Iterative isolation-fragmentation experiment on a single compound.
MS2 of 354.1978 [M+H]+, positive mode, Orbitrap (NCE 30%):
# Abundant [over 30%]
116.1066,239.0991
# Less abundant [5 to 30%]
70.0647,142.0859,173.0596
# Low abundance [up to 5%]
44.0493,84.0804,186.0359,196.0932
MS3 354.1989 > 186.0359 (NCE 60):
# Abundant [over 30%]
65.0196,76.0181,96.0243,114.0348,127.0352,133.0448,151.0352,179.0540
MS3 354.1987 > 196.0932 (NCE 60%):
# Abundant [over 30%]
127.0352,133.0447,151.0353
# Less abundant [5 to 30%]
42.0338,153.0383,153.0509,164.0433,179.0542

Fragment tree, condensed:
C18H26F2N3O2+ -(C7H14N2O2)-> C11H12F2N+
What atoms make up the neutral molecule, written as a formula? C18H25F2N3O2. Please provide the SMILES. COCC1CCN(C(=O)NC2CCN(C)C2c2ccc(F)c(F)c2)C1.
